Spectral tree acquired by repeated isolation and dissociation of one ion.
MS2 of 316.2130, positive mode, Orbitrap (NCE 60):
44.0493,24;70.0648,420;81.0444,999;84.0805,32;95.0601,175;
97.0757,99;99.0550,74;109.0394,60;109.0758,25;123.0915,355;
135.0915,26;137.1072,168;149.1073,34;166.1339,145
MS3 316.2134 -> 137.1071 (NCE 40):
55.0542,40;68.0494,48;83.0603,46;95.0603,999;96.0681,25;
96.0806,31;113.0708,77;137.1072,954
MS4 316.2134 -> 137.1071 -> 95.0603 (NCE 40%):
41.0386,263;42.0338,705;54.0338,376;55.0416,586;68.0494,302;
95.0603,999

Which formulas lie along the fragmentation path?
C17H26N5O+ -(C9H13N3O)-> C8H13N2+ -(C3H6)-> C5H7N2+
adduct: [M+H]+
formula: C17H25N5O
smiles: CC(C)n1ccc(CC(=O)N2CCCC(c3ccnn3C)C2)n1
